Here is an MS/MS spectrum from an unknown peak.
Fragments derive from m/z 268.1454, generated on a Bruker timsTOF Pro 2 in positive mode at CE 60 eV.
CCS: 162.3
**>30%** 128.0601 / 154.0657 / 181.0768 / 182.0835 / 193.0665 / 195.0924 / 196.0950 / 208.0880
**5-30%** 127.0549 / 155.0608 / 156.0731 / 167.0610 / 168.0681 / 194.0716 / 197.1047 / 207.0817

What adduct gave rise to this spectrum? [M+H]+. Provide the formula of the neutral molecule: C16H17N3O. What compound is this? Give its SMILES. Cc1cc(C)c2ncc(C#N)c(N3CCOCC3)c2c1.
